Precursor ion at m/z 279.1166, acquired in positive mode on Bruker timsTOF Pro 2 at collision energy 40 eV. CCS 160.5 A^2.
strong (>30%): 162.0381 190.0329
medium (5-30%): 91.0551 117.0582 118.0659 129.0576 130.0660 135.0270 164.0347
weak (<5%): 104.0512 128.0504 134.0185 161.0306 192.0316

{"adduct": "[M+H]+", "neutral_mass": "278.1089", "formula": "C14H18N2O2S", "rdbe": "7", "smiles": "Cc1cc(C(=O)NC(C)CCO)c(-n2cccc2)s1"}
